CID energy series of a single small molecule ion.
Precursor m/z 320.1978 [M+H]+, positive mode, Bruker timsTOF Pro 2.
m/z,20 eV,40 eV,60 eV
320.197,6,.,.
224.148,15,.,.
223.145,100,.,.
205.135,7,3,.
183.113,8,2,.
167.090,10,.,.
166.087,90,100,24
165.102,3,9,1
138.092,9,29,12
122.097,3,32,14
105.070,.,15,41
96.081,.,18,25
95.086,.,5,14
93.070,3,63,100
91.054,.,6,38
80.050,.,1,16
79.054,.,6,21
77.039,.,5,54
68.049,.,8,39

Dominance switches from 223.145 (C12H19N2O2+) to 93.070 (C7H9+) across the collision energy range.
{"formula": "C17H25N3O3", "smiles": "CCC(NC(=O)N1CC2CC3CC2C1C3O)c1c(C)noc1C"}
